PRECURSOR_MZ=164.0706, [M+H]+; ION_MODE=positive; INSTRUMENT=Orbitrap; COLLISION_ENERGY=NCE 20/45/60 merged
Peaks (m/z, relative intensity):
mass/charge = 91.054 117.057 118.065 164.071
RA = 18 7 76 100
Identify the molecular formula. C9H9NO2
Which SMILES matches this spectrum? O=C(O)C1Cc2ccncc2C1
